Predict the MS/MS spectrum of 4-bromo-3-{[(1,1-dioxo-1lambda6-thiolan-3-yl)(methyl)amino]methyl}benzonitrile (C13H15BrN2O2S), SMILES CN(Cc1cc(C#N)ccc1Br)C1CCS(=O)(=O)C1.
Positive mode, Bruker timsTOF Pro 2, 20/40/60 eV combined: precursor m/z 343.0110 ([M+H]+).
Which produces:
strong (>30%): 115.0418 [C8H5N+] 193.9605 [C8H5BrN+] 343.0120 [C13H16BrN2O2S+]
medium (5-30%): 114.0341 [C8H4N+]
weak (<5%): 88.0310 148.0434 [C5H10NO2S+] 166.9497 [C7H4Br+]
CCS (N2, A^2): 168.8
